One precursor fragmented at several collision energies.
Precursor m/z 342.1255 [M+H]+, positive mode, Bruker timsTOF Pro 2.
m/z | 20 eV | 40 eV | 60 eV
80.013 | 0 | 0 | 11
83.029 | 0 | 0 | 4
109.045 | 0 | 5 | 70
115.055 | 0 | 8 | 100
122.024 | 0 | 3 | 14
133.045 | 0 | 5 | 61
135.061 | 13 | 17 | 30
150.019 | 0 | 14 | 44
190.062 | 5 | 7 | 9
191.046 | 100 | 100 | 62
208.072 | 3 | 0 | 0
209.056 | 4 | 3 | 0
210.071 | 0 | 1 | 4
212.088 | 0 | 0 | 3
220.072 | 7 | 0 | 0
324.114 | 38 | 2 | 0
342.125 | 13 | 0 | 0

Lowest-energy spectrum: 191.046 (C9H7N2O3+) on top. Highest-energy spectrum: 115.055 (C9H7+) on top.
Fragments	324.114 C18H15FN3O2+; 191.046 C9H7N2O3+; 135.061 C9H8F+; 133.045 C9H6F+; 115.055 C9H7+; 109.045 C7H6F+; 80.013 C4H2NO+
Formula	C18H16FN3O3
Smiles	Cc1oc2ncn(C)c(=O)c2c1C(=O)NC1CC1c1ccc(F)cc1
